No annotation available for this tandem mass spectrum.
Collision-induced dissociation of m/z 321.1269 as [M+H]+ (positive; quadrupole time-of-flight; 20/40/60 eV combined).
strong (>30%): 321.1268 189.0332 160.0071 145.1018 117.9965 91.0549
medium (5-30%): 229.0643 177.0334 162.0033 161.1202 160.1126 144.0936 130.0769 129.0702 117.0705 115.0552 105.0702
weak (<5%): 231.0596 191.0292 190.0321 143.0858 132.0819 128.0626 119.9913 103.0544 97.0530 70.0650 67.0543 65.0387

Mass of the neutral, [M+H]+ basis: 321.1269 - 1.0073 = 320.1196 Da
Of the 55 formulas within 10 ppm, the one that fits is C16H20N2O3S (+0.5 ppm, RDBE 8).
Can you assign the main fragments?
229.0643 C9H13N2O3S+, loss of toluene (C7H8)
160.0071 C5H6NO3S+, loss of C11H15N
145.1018 C11H13+, loss of C5H8N2O3S
117.9965 C3H4NO2S+, loss of C13H17NO
117.0705 C9H9+, loss of C7H12N2O3S
115.0552 C9H7+, loss of C7H14N2O3S
91.0549 C7H7+, loss of C9H14N2O3S; benzyl/tropylium
Give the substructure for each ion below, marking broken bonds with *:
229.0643 *C1CCCN1S(=O)(=O)c1c(C)noc1C
160.0071 *S(=O)(=O)c1c(C)noc1C
145.1018 *CCCC(*)Cc1ccccc1
117.0705 *CC(*)Cc1ccccc1
Confirmed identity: 4-[(2-benzylpyrrolidin-1-yl)sulfonyl]-3,5-dimethyl-1,2-oxazole, C16H20N2O3S, Cc1noc(C)c1S(=O)(=O)N1CCCC1Cc1ccccc1
